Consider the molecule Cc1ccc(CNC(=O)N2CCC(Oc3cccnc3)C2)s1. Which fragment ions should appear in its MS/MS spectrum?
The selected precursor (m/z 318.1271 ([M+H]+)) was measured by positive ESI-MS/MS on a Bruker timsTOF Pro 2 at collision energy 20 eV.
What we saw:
- high (above 30% of base peak): 220.1090 [C11H14N3O2+] 191.0821 [C10H11N2O2+] 111.0267 [C6H7S+]
- mid (5-30%): 208.1082 [C10H14N3O2+]
- low (below 5%): 318.1272 [C16H20N3O2S+] 163.0506 [C8H7N2O2+] 120.0450 [C7H6NO+] 113.0223 96.0451 [C5H6NO+]
Collision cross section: 164.2
